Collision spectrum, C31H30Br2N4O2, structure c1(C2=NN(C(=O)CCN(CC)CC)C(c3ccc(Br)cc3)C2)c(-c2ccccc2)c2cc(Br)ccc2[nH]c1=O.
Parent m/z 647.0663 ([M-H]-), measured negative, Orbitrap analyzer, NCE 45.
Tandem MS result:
m=501.9543;h=25 [C24H14Br2N3-],
m=491.9601;h=3 [C24H16Br2NO-],
m=475.9268;h=2,
m=473.9475;h=2 [C19H14Br2N3O2-],
m=322.9808;h=11,
m=297.9859;h=6 [C15H9BrNO-],
m=143.1183;h=10,
m=78.9183;h=100 [Br-]
